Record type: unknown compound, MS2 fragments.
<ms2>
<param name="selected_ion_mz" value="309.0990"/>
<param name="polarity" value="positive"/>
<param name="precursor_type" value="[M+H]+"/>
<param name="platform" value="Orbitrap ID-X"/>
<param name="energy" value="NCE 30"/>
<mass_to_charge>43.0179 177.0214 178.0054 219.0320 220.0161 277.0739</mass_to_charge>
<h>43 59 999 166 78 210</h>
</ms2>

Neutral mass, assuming [M+H]+: 309.0990 - 1.0073 = 308.0917 Da.
Elemental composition C15H17ClN2O3 (-3.4 ppm, RDBE 8), picked from 27 formulas within 5 ppm.
Product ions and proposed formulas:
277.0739 C14H14ClN2O2+, loss of methanol (CH4O)
220.0161 C11H7ClNO2+, loss of C4H11NO
219.0320 C11H8ClN2O+, loss of C4H10O2
178.0054 C9H5ClNO+, loss of C6H13NO2
177.0214 C9H6ClN2+, loss of C6H12O3
43.0179 C2H3O+, loss of C13H15ClN2O2
Annotated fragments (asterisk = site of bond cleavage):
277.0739 *CC(C)NC(=O)c1c(-c2ccccc2Cl)noc1C
220.0161 *C(=O)c1c(-c2ccccc2Cl)noc1C
178.0054 *c1onc(-c2ccccc2Cl)c1*
Everything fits COCC(C)NC(=O)c1c(-c2ccccc2Cl)noc1C, a C15H17ClN2O3 molecule.
